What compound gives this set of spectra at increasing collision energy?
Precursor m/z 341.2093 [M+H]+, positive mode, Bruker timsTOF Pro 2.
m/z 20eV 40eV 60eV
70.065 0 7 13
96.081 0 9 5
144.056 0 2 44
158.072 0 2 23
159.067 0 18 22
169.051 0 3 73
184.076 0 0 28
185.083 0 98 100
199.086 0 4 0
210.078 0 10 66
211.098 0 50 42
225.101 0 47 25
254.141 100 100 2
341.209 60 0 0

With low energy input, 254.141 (C14H16N5+) is the prominent product ion; with high energy input, 185.083 (C10H9N4+) is.
Q: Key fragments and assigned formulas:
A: 254.141 C14H16N5+; 211.098 C12H11N4+; 210.078 C11H8N5+; 185.083 C10H9N4+; 169.051 C9H5N4+; 159.067 C8H7N4+; 158.072 C9H8N3+; 144.056 C8H6N3+
Q: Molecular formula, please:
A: C18H24N6O
Q: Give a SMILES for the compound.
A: CC(C)NC(=O)C(C)N1CCN(c2nc3ccccn3c2C#N)CC1
